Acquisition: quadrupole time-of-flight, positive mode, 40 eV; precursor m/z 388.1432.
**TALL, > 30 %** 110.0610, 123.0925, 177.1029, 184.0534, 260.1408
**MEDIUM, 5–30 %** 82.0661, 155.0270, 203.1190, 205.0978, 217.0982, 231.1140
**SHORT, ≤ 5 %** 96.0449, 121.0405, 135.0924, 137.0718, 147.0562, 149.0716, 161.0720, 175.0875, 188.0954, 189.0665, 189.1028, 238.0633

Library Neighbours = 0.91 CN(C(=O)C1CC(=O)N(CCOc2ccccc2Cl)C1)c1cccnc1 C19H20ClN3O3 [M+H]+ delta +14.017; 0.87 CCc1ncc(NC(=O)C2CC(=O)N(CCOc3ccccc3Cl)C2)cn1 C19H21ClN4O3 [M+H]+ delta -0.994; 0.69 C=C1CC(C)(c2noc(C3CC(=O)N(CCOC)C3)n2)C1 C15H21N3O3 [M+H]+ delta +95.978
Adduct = [M+H]+
Neutral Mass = 387.1350
Candidate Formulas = C13H22ClN9OS (+0.7 ppm), C20H22ClN3O3 (+2.5 ppm), C12H26ClN5O5S (+4.1 ppm); 110 CHNOPSFCl formulas within 10 ppm
Formula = C20H22ClN3O3
Fragments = 184.0534 C9H11ClNO+, 177.1029 C10H13N2O+, 110.0610 C6H8NO+
Groups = amide, lactam, benzene ring, pyridine, aryl chloride
Smiles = CCN(C(=O)C1CC(=O)N(CCOc2ccccc2Cl)C1)c1cccnc1
